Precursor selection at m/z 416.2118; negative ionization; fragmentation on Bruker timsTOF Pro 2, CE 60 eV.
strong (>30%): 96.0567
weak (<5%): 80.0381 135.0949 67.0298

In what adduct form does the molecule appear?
[M+HCOO]-
Which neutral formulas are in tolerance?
C17H27F2N5O2 (+0.9 ppm), C14H34ClN5O2S (+3.8 ppm), C15H33NO9 (-5.2 ppm), C17H32F3NO2S (+8.1 ppm); 41 CHNOPSFCl formulas within 10 ppm
What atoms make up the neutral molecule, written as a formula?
C17H27F2N5O2
The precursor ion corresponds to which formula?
C18H28F2N5O4-
Fragmentation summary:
96.0567 C4H6N3-; 80.0381 C4H4N2-
Output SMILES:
c1cnc(CNC(=O)NCC2(N3CCOCC3)CCCCC2)n1C(F)F
